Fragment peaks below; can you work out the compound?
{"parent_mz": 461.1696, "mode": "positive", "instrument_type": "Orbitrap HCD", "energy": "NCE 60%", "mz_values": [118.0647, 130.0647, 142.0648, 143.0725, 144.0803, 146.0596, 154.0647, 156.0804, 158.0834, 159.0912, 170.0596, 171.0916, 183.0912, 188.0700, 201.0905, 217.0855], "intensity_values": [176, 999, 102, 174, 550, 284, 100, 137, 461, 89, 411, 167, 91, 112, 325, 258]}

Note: [M+H]+ assumed; M = 461.1696 - 1.0073 = 460.1623 Da.
137 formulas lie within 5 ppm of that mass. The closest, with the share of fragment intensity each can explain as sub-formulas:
C20H25N6O5P -0.2 ppm, 100%
C21H24F4N2O5 +0.4 ppm, 100%
C21H25ClN6O4 -0.6 ppm, 100%
C19H21FN8O5 +0.9 ppm, 100%
C26H24N2O6 -2.4 ppm, 100%
Tied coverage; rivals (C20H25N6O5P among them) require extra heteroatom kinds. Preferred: C26H24N2O6, -2.4 ppm, RDBE 16.
Interpretation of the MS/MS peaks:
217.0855 C13H13O3+, loss of C13H12N2O3
201.0905 C13H13O2+, loss of C13H12N2O4
170.0596 C11H8NO+, loss of C15H17NO5
158.0834 C10H10N2+, loss of C16H15O6
144.0803 C10H10N+, loss of C16H15NO6
130.0647 C9H8N+, loss of C17H17NO6; indolylmethyl (quinolinium)
118.0647 C8H8N+, loss of C18H17NO6
Identified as EiM07-17170 (C26H24N2O6); SMILES: N(C(=O)COc1ccc2c3c(c(=O)oc2c1C)CCC3)C(Cc1c[nH]c2ccccc12)C(=O)O
Identify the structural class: Organic acids and derivatives / Carboxylic acids and derivatives
